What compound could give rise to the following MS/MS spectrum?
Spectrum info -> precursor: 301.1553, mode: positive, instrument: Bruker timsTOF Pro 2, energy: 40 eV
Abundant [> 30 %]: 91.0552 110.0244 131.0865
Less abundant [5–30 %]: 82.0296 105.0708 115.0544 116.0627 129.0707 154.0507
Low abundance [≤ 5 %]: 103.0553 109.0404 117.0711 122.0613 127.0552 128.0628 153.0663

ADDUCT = [M+H]+
FORMULA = C17H20N2O3
SMILES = Cc1cc(C(=O)N2CCOC(CCc3ccccc3)C2)on1
NAME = 4-(3-methyl-1,2-oxazole-5-carbonyl)-2-(2-phenylethyl)morpholine
